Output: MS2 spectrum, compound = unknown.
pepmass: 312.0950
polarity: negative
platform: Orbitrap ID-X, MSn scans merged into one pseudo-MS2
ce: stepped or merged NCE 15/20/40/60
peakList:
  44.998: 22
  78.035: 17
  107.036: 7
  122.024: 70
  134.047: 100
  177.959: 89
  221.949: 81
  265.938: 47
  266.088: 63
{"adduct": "[M+HCOO]-", "formula": "C10H13N5O4", "np_class": "Carbohydrates / Nucleosides", "smiles": "Nc1ncnc2c1ncn2C1OC(CO)C(O)C1O", "reported_from": "Crocus sativus, Ophiocordyceps sinensis, Panax ginseng, Isatis tinctoria and others"}
